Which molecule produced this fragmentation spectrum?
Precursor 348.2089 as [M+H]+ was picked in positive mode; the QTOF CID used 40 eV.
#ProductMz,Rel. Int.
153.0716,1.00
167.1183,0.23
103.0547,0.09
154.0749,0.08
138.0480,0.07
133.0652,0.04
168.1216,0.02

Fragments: 167.1183 C9H15N2O+; 153.0716 C9H10FO+; 103.0547 C8H7+
Formula: C19H26FN3O2
Groups: methoxy, secondary amine, benzene ring, imidazole, aryl fluoride
Smiles: CCn1ccnc1C1OCCC1CNC(C)c1ccc(OC)cc1F
